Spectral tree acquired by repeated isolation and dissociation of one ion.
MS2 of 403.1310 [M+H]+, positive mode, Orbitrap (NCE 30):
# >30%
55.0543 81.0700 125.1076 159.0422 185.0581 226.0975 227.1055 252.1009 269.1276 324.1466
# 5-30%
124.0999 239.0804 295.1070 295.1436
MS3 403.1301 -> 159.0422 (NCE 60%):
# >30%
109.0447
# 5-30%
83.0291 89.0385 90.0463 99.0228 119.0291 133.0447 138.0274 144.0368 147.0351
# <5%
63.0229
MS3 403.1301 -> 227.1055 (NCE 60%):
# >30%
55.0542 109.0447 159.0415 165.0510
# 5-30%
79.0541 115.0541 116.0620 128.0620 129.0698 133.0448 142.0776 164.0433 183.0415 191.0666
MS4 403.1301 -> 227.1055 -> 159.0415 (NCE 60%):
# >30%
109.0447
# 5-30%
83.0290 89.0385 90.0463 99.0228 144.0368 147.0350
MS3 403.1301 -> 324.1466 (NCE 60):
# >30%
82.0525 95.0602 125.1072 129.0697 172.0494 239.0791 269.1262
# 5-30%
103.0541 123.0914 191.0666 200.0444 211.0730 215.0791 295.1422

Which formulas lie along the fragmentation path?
C18H22F3N2O3S+ -(C10H16N2O3S)-> C8H6F3+
{"formula": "C18H21F3N2O3S", "smiles": "c1ccc(C2(c3noc(C(C)S(C)(=O)=O)n3)CCCCC2)cc1C(F)(F)F"}
